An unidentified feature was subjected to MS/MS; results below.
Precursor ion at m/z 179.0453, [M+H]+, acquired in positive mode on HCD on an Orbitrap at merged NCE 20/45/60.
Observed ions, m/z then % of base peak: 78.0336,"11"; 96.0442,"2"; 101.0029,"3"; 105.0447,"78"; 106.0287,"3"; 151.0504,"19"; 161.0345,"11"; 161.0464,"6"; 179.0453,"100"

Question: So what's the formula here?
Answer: C8H6N2O3
Question: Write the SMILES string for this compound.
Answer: O=C(O)c1cccc2[nH]c(=O)[nH]c12
